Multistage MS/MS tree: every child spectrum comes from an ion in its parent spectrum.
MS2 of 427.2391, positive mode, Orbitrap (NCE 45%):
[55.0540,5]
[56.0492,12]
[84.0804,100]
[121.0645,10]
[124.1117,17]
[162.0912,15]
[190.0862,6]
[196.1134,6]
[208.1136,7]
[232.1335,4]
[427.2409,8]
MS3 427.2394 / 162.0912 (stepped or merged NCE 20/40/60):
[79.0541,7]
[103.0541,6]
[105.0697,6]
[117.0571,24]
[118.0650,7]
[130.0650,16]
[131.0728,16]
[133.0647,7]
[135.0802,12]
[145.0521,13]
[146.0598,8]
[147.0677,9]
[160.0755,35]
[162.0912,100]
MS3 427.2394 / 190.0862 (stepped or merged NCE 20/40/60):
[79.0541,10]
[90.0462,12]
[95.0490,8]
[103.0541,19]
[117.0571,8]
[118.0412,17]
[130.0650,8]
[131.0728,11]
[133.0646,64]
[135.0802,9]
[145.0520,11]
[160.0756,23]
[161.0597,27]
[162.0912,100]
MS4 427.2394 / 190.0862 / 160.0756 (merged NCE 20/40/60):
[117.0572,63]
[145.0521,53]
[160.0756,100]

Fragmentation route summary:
C25H32FN2O3+, minus C15H20FNO2 gives C10H12NO+
C25H32FN2O3+, minus C14H20FNO gives C11H12NO2+, minus CH2O gives C10H10NO+
adduct: [M+H]+
formula: C25H31FN2O3
smiles: COc1cccc(CC(=O)N2CCC(N3CCC(Oc4ccccc4F)CC3)CC2)c1
